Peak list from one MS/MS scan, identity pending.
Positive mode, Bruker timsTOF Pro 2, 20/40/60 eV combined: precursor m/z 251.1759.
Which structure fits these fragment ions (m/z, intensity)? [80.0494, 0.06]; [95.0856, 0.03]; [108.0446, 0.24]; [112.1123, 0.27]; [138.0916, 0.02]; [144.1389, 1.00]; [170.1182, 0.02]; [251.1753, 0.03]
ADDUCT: [M+H]+
FORMULA: C14H22N2O2
NAME: 3-(methoxymethyl)-1-(3-methyl-1H-pyrrole-2-carbonyl)azepane
SMILES: COCC1CCCCN(C(=O)c2[nH]ccc2C)C1
